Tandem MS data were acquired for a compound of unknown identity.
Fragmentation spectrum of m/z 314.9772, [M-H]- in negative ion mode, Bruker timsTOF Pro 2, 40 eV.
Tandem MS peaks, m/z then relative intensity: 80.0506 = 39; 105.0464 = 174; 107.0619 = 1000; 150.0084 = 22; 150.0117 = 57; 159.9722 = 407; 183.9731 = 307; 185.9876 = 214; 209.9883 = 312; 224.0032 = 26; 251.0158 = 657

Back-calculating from [M-H]-, 314.9772 + 1.0073 yields a neutral mass of 315.9845 Da.
Taking C12H10Cl2N2O2S from the 89 candidates at 10 ppm (+1.5 ppm error, RDBE 8).
Fragment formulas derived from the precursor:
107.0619 C6H7N2-, loss of C6H2Cl2O2S
105.0464 C6H5N2-, loss of C6H4Cl2O2S
80.0506 C5H6N-, loss of C7H3Cl2NO2S
Matched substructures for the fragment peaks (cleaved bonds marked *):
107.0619 *Nc1cc(C)ccn1
105.0464 *Nc1cc(C)ccn1
80.0506 *c1ccnc(*)c1
Candidate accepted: Cc1ccnc(NS(=O)(=O)c2ccc(Cl)c(Cl)c2)c1, C12H10Cl2N2O2S.
